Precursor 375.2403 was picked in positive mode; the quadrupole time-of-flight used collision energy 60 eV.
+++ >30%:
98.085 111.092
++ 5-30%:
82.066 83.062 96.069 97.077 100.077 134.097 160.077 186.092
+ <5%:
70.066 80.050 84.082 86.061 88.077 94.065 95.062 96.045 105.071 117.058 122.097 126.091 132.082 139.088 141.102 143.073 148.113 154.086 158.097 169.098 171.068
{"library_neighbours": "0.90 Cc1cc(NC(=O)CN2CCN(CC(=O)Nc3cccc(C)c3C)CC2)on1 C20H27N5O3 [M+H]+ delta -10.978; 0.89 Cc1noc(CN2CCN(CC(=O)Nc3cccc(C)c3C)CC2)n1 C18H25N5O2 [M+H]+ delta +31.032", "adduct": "[M+H]+", "formula": "C20H30N4O3", "precursor_ion": "C20H31N4O3+", "fragments": "134.097 C9H12N+, 111.092 C6H11N2+, 98.085 C5H10N2+, 97.077 C5H9N2+, 83.062 C4H7N2+", "rdbe": "8", "smiles": "Cc1ccc(NC(=O)CN2CCN(CC(=O)N3CCOCC3)CC2)cc1C"}
